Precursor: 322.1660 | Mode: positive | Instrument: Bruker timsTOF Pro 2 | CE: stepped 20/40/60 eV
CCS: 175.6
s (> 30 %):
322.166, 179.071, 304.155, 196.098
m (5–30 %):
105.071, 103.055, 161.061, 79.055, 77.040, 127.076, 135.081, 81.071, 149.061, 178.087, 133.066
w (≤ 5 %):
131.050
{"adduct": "[M+H]+", "neutral_mass": "321.1576", "candidate_formulas": "C14H24FNO6 (-0.1 ppm), C17H23NO5 (+3.4 ppm), C7H22ClF2N9O (-5.2 ppm); 26 CHNOPSFCl formulas within 10 ppm", "formula": "C17H23NO5", "fragments": "304.155 C17H22NO4+; 196.098 C10H14NO3+; 179.071 C10H11O3+", "smiles": "COc1cc(C(=O)O)ccc1CCNC(=O)C1CCOC(C)C1"}
